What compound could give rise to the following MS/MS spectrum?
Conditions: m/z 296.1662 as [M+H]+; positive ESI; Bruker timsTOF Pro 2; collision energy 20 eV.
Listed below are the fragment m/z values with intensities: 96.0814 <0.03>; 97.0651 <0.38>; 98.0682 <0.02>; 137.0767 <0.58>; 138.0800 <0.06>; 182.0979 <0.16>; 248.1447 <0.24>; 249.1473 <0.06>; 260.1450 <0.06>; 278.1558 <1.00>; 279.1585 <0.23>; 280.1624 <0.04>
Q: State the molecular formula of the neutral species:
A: C16H22FNO3
Q: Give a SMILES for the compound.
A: CC(C)(C(=O)NCC1(O)CCOCC1)c1cccc(F)c1
